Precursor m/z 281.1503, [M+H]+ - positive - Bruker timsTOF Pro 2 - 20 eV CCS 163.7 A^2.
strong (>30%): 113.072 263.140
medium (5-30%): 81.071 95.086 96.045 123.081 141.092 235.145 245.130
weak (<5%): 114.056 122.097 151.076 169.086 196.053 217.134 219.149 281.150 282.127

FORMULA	C14H20N2O4
SMILES	Cc1conc1CNC(=O)CC1CCC(C(=O)O)CC1
NAME	4-({[(4-methyl-1,2-oxazol-3-yl)methyl]carbamoyl}methyl)cyclohexane-1-carboxylic acid
